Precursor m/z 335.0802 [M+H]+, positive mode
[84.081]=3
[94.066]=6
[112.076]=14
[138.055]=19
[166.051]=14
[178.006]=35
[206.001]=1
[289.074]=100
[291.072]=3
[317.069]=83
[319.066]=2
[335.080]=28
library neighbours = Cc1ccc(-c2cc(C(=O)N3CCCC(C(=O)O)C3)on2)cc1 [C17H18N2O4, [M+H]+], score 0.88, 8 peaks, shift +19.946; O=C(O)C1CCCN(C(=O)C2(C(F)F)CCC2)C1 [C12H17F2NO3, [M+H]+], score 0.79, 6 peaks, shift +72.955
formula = C16H15ClN2O4
neutral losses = H2O (water) to 317.069, CH2O2 (formic acid (or H2O + CO)) to 289.074
diagnostic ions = 84.081 = tetrahydropyridinium (piperidine type)
smiles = O=C(O)C1CCCN(C(=O)c2cc(-c3cccc(Cl)c3)no2)C1
instrument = Bruker timsTOF Pro 2
collision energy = 20 eV
ccs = 179.7
